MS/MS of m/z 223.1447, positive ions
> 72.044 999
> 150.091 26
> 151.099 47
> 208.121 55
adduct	[M]+
formula	C12H19N2O2+
fragments	208.121 C11H16N2O2+; 151.099 C9H13NO+; 72.044 C3H6NO+
groups	quaternary ammonium, carbamate, benzene ring
smiles	CN(C)C(=O)Oc1cccc([N+](C)(C)C)c1
name	Neostigmine
instrument	Orbitrap ID-X
collision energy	NCE 60
